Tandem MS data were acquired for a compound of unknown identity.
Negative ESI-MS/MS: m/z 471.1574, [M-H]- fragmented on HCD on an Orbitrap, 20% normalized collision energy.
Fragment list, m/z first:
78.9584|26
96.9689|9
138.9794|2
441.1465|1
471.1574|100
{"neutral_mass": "472.1662", "diagnostic_ions": "96.9689 = dihydrogen phosphate; 78.9584 = metaphosphate", "formula": "C22H30FO8P", "rdbe": "8", "class": "Pregnane steroids", "smiles": "CC1CC2C3CCC4=CC(=O)C=CC4(C)C3(F)C(O)CC2(C)C1(O)C(=O)COP(=O)(O)O"}
